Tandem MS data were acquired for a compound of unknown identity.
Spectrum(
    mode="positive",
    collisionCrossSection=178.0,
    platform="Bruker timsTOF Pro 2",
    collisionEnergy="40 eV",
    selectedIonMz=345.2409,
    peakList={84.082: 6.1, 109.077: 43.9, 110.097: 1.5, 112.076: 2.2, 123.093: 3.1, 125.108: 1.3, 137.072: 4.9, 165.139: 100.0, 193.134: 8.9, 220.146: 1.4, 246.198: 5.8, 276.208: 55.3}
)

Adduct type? [M+H]+
How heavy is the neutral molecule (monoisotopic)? 344.2325
Dominant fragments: 276.208 C16H26N3O+; 165.139 C10H17N2+; 109.077 C6H9N2+
For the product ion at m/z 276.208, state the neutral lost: C2H3N3
Formula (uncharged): C18H28N6O
Total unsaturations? 8
Structural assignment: Cc1nn(CC(C)C)c(C)c1CC(=O)N1CCCC1Cn1ccnn1
